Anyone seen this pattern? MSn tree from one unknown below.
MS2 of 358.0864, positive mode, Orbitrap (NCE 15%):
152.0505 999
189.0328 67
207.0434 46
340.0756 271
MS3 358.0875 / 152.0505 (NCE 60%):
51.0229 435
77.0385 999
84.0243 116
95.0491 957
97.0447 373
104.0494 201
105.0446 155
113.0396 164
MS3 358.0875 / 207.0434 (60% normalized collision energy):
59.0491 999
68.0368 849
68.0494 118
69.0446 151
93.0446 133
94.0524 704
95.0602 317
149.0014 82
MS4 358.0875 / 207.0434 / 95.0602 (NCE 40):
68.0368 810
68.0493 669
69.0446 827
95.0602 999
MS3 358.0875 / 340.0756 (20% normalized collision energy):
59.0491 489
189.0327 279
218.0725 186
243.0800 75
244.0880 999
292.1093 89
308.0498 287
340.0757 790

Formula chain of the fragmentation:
C14H17FN3O5S+, minus C6H10N2O4S gives C8H7FNO+
C14H17FN3O5S+, minus H2O gives C14H15FN3O4S+
- Ionization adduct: [M+H]+
- Give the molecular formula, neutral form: C14H16FN3O5S
- Compound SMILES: COCCn1cc(S(=O)(=O)Nc2c(F)ccc(C)c2C(=O)O)cn1
